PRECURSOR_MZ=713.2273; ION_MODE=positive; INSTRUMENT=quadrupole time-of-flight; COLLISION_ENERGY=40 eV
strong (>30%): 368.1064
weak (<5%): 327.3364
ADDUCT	[2M+Na]+
NEUTRAL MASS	345.1188
FORMULA	C16H18F3NO4
